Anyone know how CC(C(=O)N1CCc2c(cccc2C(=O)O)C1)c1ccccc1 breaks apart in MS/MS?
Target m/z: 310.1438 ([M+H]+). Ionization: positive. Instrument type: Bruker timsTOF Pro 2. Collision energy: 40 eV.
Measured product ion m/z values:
105.070 100 C8H9+
117.070 31 C9H9+
115.055 13 C9H7+
161.060 12 C10H9O2+
160.077 10 C10H10NO+
178.087 9 C10H12NO2+
103.055 7 C8H7+
176.071 7 C10H10NO2+
119.050 6 C8H7O+
91.055 6 C7H7+
79.055 5 C6H7+
143.050 5 C10H7O+
CCS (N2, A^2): 174.0
